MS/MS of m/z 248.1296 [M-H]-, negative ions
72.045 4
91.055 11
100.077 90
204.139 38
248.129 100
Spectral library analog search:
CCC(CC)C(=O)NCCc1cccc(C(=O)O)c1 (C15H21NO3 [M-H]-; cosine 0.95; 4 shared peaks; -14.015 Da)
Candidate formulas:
C7H19N7OS (-1.2 ppm), C14H19NO3 (+1.5 ppm), C9H20ClN5O (+5.0 ppm), C8H20N5O2P (+5.7 ppm), C7H16FN7O2 (+7.7 ppm); 8 CHNOPSFCl formulas within 10 ppm
Best-fit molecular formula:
C14H19NO3
Determine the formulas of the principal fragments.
204.139 C13H18NO-, 100.077 C5H10NO-, 91.055 C7H7-
Elucidated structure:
CCC(C)C(=O)NCCc1cccc(C(=O)O)c1
Instrument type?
Bruker timsTOF Pro 2
Energy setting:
20 eV
Collision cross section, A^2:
166.9
